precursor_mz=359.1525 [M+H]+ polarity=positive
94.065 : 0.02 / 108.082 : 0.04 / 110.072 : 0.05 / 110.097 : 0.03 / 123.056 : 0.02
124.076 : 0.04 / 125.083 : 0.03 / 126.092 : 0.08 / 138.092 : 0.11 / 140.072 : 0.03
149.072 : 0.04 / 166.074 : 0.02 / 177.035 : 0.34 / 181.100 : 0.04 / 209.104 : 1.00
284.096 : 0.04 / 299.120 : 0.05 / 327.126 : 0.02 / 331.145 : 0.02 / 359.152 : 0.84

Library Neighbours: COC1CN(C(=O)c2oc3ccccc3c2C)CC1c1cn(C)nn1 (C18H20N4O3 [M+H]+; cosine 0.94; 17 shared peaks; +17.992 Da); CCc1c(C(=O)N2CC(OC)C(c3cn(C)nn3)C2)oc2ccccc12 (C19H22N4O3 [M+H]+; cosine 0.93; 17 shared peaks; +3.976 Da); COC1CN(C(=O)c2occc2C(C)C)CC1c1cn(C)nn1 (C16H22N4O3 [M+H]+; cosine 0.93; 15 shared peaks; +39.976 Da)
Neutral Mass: 358.1441
Formula: C18H19FN4O3
Groups: amide; methoxy; benzene ring; pyrrolidine; furan; aryl fluoride
Smiles: COC1CN(C(=O)c2oc3ccc(F)cc3c2C)CC1c1cn(C)nn1
Instrument: Bruker timsTOF Pro 2
Collision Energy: 20 eV
Ccs: 183.7
